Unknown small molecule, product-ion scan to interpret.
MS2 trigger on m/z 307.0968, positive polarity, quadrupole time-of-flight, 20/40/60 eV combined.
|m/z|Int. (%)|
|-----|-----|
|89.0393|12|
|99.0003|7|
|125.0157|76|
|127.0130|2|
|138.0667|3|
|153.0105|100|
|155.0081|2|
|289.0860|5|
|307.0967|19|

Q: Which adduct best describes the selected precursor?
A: [M+H]+
Q: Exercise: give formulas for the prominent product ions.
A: 289.0860 C14H14ClN4O+, 153.0105 C8H6ClO+, 138.0667 C6H8N3O+, 125.0157 C7H6Cl+, 89.0393 C7H5+
Q: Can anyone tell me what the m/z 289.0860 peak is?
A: C14H14ClN4O+
Q: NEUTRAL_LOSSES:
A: H2O (water) to 289.0860
Q: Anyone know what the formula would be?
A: C14H15ClN4O2
Q: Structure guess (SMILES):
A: Cc1ccc(Cl)cc1C(=O)NC1CCOC1c1ncn[nH]1
Q: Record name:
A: 5-chloro-2-methyl-N-[(2R,3S)-2-(1H-1,2,4-triazol-5-yl)oxolan-3-yl]benzamide
